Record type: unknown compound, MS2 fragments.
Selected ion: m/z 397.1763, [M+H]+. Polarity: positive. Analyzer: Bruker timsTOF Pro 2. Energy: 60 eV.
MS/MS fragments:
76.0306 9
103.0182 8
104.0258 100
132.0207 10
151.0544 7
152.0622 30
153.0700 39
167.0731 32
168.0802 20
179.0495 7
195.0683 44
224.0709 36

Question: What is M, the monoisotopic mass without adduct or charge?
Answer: 396.1685
Question: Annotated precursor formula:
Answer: C22H25N2O5+
Question: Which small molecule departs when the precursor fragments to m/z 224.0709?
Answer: C8H15NO3
Question: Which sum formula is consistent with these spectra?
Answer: C22H24N2O5
Question: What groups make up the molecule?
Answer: carboxylic acid; amide; benzene ring
Question: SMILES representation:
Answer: O=C(O)CCN(CC1CCCO1)C(=O)c1ccc(C(=O)Nc2ccccc2)cc1
Question: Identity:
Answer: 3-{N-[(oxolan-2-yl)methyl]-1-[4-(phenylcarbamoyl)phenyl]formamido}propanoic acid
